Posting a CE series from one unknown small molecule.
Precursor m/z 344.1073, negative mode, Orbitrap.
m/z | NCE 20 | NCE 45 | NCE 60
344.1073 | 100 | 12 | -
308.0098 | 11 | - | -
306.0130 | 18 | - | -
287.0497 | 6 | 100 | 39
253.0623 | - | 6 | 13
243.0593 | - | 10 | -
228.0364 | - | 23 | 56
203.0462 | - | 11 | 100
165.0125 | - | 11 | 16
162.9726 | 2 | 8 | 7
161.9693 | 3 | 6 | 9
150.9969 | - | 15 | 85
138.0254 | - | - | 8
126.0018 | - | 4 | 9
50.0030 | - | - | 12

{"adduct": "[M-H]-", "fragments": "287.0497 C14H11N2O3S-; 243.0593 C13H11N2OS-; 228.0364 C12H8N2OS-; 165.0125 C7H5N2OS-; 150.9969 C6H3N2OS-", "formula": "C17H19N3O3S", "smiles": "CCN1CCc2nc(NC(=O)c3ccc(C(=O)OC)cc3)sc2C1", "name": "METHYL 4-({5-ETHYL-4H,5H,6H,7H-[1,3]THIAZOLO[5,4-C]PYRIDIN-2-YL}CARBAMOYL)BENZOATE"}
